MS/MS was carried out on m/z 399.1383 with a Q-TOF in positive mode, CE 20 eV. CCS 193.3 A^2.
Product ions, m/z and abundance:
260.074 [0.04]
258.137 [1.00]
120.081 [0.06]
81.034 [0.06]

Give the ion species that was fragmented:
[M+H]+
Monoisotopic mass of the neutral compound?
398.1300
Formula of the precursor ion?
C21H23N2O4S+
MS2 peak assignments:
258.137 C15H18N2O2+; 120.081 C8H10N+; 81.034 C5H5O+
Peak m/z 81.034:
C5H5O+
Identify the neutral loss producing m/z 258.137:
C6H5O2S
Anyone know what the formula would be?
C21H22N2O4S
Equivalents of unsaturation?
12
Present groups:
amide, aniline nitrogen, sulfonamide, benzene ring, furan
Connectivity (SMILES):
Cc1ccc(N(CCC(=O)NCc2ccco2)S(=O)(=O)c2ccccc2)cc1
